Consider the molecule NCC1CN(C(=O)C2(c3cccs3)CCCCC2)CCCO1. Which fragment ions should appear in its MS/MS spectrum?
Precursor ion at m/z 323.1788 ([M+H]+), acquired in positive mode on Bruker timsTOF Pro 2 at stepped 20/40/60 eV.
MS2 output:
[81.0707, 4%];[97.0112, 91%];[114.0919, 4%];[123.0270, 5%];[131.1186, 2%];[165.0740, 68%];[262.1268, 2%];[306.1534, 40%];[323.1795, 100%]
CCS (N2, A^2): 171.4
